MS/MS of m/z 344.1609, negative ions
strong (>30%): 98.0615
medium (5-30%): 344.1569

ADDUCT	[M-H]-
NEUTRAL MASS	345.1689
CANDIDATE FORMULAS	C18H23N3O4 (-2.0 ppm), C10H25ClFN7O3 (-2.8 ppm), C18H29ClFNS (-3.3 ppm), C11H28FN5O2S2 (+3.9 ppm); 48 CHNOPSFCl formulas within 10 ppm
FORMULA	C18H23N3O4
PRECURSOR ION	C18H22N3O4-
FRAGMENTS	98.0615 C5H8NO-
SMILES	CC1(C(=O)NC2CC(=O)N(CCOc3ccccc3)C2)CCNC1=O
INSTRUMENT	Bruker timsTOF Pro 2
COLLISION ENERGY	20 eV
CCS	185.6
